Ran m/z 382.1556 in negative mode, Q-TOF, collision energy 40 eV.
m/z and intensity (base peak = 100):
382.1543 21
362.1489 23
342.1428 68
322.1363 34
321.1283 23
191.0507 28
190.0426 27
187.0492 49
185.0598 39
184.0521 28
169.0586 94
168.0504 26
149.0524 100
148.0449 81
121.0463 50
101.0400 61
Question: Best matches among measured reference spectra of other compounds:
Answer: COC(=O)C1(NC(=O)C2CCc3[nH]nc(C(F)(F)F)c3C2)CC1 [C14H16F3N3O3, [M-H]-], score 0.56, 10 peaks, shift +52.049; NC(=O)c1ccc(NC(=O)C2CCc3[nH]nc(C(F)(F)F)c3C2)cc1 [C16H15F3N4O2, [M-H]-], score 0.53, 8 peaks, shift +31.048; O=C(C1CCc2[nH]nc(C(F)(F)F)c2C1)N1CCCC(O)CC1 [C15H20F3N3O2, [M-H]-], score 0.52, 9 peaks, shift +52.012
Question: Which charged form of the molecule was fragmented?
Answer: [M-H]-
Question: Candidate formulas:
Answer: C16H25N5O4S (+0.4 ppm), C19H21F4N3O (+2.1 ppm), C22H26NO3P (-5.6 ppm), C12H25N5O9 (-6.1 ppm); 84 CHNOPSFCl formulas within 10 ppm
Question: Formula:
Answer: C19H21F4N3O
Question: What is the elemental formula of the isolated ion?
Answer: C19H20F4N3O-
Question: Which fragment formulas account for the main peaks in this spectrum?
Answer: 342.1428 C19H18F2N3O-; 169.0586 C8H7F2N2-; 149.0524 C8H6FN2-; 121.0463 C8H6F-; 101.0400 C8H5-
Question: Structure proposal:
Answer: CC(C)(CNC(=O)C1CCc2[nH]nc(C(F)(F)F)c2C1)c1cccc(F)c1
